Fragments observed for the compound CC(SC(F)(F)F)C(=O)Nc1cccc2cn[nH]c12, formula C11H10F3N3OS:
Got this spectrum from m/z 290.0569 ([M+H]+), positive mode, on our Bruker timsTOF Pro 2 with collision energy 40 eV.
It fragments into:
mass/charge: 176.041; 170.072; 149.018; 144.056; 143.060; 134.072; 133.064; 128.998; 117.045; 107.061; 90.035; 68.995
Height: 4; 12; 4; 100; 3; 31; 5; 55; 30; 5; 8; 6
CCS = 159.0
